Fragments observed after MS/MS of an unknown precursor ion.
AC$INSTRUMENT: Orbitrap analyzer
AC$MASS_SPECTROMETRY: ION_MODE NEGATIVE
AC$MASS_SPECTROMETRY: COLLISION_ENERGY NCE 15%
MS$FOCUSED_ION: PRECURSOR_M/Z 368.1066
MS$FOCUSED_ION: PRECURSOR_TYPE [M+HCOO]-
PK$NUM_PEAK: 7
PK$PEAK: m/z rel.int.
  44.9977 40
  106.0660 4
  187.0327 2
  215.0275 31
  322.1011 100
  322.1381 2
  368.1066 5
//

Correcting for [M+HCOO]-, the parent compound comes out at 368.1066 - 44.9982 = 323.1084 Da.
There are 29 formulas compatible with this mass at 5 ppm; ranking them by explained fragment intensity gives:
C10H21N5O3S2 -0.6 ppm, 76%
C10H13N9O4 -2.0 ppm, 76%
C18H17N3OS -2.6 ppm, 76%
The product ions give C18H17N3OS and C10H13N9O4 the same support; formula: C18H17N3OS (-2.6 ppm, RDBE 12).
MS2 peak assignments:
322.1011 C18H16N3OS-, loss of formic acid from the adduct (CH2O2)
215.0275 C11H7N2OS-, loss of C8H11NO2
106.0660 C7H8N-, loss of C12H10N2O3S
Fragment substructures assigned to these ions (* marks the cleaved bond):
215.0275 *C(=O)NCc1cncc(-c2ccsc2)c1
106.0660 *Nc1cccc(C)c1
Correct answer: Cc1cccc(NC(=O)NCc2cncc(-c3ccsc3)c2)c1 with formula C18H17N3OS
